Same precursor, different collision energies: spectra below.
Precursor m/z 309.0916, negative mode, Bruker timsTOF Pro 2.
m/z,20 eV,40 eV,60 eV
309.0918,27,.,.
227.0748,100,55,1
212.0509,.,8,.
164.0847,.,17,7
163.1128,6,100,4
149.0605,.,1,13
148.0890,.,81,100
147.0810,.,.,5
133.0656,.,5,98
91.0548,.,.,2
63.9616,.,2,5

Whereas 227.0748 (C11H15O3S-) is the most intense fragment under gentle conditions, 148.0890 (C10H12O-) prevails under harsh ones.
1. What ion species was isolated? [M-H]-
2. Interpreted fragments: 227.0748 C11H15O3S-, 163.1128 C11H15O-, 148.0890 C10H12O-
3. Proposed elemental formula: C14H18N2O4S
4. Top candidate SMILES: COc1cc(C)c(S(=O)(=O)Nc2ccon2)cc1C(C)C
